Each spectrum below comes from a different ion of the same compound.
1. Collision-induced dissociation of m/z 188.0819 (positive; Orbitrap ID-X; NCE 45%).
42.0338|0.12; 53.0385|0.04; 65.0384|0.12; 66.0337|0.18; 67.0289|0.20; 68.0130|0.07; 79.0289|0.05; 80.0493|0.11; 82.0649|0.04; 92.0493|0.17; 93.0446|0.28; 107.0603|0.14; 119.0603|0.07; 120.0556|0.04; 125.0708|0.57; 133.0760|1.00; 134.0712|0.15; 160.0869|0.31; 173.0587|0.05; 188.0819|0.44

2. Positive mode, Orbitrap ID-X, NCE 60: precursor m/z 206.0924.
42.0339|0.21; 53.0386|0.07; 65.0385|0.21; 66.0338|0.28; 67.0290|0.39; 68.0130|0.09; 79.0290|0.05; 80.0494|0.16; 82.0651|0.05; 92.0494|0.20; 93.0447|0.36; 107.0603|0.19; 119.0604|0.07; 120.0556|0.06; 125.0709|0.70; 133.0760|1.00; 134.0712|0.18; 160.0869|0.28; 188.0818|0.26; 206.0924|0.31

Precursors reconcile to 205.0852 from 188.0819 as [M+H-H2O]+, 205.0851 from 206.0924 as [M+H]+.
Candidate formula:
C10H11N3O2
Top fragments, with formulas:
from the [M+H]+ precursor, 188.0818 C10H10N3O+, 160.0869 C9H10N3+, 134.0712 C7H8N3+
Can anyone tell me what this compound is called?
2,5,7-trimethylpyrazolo[1,5-a]pyrimidine-3-carboxylic acid
Candidate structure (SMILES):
Cc1cc(C)n2nc(C)c(C(=O)O)c2n1
